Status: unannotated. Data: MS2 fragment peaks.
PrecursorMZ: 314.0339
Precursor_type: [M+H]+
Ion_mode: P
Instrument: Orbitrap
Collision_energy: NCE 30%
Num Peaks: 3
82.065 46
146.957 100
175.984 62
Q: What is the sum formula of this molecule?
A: C13H15NO2S3
Q: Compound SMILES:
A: O=S(=O)(c1cccs1)N1CCC(c2cccs2)CC1
